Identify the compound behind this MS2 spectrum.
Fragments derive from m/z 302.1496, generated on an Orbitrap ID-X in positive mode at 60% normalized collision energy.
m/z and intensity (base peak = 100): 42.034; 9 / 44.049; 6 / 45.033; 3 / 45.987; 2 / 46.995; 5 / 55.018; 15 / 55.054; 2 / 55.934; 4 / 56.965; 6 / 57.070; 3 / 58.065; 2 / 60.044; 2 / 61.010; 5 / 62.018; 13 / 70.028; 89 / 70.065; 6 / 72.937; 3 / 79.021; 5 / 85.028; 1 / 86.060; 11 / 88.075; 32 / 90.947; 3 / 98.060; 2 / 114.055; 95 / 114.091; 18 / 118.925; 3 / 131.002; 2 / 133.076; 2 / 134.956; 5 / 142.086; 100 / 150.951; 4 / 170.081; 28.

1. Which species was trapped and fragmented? [M+H]+
2. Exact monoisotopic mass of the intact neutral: 301.1426
3. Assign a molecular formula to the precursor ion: C16H20N3O3+
4. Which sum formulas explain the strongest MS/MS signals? 142.086 C7H12NO2+, 114.091 C6H12NO+, 114.055 C5H8NO2+, 88.075 C4H10NO+, 70.028 C3H4NO+
5. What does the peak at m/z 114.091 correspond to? C6H12NO+
6. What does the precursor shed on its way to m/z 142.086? C9H8N2O
7. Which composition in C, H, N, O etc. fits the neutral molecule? C16H19N3O3
8. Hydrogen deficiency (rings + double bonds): 9
9. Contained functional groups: amide, benzene ring, morpholine
10. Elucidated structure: Cc1ccccc1-c1noc(CCC(=O)N2CCOCC2)n1
